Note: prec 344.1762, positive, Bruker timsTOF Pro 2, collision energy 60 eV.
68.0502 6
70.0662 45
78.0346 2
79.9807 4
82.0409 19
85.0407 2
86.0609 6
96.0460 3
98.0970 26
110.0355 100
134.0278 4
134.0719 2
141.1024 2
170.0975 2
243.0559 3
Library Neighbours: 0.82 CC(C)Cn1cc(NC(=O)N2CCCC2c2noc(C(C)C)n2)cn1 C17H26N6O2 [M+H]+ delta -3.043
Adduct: [M+H]+
Formula: C14H25N5O3S
Smiles: CCNS(=O)(=O)C1CCN(C(=O)Nc2cnn(C(C)(C)C)c2)C1
